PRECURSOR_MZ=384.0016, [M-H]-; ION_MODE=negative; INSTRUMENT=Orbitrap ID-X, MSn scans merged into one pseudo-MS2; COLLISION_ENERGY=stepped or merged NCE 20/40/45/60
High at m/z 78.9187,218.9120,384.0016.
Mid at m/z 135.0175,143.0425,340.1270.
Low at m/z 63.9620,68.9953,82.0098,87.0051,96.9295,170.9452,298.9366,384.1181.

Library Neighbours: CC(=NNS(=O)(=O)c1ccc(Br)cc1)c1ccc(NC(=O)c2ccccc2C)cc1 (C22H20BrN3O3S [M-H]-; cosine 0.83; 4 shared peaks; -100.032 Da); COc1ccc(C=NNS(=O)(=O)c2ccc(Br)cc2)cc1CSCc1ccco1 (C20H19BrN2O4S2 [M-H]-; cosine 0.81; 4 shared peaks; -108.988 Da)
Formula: C14H16BrN3O3S
Diagnostic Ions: 78.9187 = bromide
Groups: sulfonamide, benzene ring, pyrazole, aryl bromide
Smiles: O=S(=O)(Nc1cnn(CC2CCCO2)c1)c1cccc(Br)c1
